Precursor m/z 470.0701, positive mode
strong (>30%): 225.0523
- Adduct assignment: [M+H]+
- Neutral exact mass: 469.0629
- Formula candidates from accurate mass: C21H18F3NO4S2 (-0.2 ppm), C13H15Cl2F6N7O (+1.9 ppm), C16H19ClF2N3O7P (+2.4 ppm), C13H17F2N7O6S2 (-4.6 ppm), C19H18ClFN3O6P (+4.8 ppm); 201 CHNOPSFCl formulas within 5 ppm
- Give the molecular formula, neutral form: C21H18F3NO4S2
- Which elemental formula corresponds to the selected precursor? C21H19F3NO4S2+
- SMILES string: O=C(c1cccs1)N(Cc1ccc(-c2cccc(C(F)(F)F)c2)o1)C1CCS(=O)(=O)C1
- MS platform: Orbitrap ID-X
- Collision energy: NCE 20
